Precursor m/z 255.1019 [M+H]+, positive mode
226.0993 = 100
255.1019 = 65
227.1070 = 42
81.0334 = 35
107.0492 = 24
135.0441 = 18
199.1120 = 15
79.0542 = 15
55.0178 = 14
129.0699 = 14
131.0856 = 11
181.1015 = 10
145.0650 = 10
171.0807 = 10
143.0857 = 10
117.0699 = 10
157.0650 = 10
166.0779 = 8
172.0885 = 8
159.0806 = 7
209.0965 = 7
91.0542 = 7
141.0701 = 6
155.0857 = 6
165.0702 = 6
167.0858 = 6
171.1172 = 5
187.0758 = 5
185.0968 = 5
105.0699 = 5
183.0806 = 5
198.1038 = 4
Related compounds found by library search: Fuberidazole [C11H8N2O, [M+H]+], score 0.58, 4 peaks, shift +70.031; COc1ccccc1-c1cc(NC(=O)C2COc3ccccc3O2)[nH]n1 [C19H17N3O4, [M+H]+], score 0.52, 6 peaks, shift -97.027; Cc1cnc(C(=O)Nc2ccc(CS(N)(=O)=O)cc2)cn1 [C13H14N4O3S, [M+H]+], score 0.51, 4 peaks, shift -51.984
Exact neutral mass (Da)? 254.0943
Formula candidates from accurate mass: C8H16ClFN4O2 (+0.2 ppm), C16H14O3 (+1.3 ppm), C9H20ClN2O2P (-1.8 ppm), C14H16F2S (+2.1 ppm), C11H15ClN4O (+4.7 ppm); 12 CHNOPSFCl formulas within 5 ppm
Proposed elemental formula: C16H14O3
Label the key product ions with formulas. 227.1070 C15H15O2+, 226.0993 C15H14O2+, 199.1120 C14H15O+, 135.0441 C8H7O2+, 107.0492 C7H7O+, 81.0334 C5H5O+, 79.0542 C6H7+, 55.0178 C3H3O+
Annotation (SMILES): O=C1C(=Cc2ccco2)CCCC1=Cc1ccco1
Instrument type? Orbitrap ID-X
Which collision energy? NCE 30%
